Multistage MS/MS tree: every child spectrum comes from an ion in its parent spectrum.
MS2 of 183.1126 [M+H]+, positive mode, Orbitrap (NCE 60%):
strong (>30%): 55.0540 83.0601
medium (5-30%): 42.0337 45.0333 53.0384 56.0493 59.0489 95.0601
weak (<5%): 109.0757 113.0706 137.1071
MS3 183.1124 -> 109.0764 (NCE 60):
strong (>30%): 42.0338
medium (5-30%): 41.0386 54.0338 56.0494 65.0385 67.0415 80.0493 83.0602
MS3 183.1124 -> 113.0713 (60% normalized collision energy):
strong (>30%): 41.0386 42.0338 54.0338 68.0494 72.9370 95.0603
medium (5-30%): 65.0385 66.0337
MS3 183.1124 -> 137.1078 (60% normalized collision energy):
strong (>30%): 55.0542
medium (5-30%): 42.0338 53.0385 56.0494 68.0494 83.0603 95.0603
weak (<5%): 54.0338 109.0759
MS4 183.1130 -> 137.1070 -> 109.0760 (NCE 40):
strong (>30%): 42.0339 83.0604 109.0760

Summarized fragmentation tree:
C9H15N2O2+ -(C3H6O2)-> C6H9N2+
C9H15N2O2+ -(C4H6O)-> C5H9N2O+
C9H15N2O2+ -(CH2O2)-> C8H13N2+ -(C2H4)-> C6H9N2+
Formula	C9H14N2O2
Smiles	Cc1cnn(C(C(=O)O)C(C)C)c1
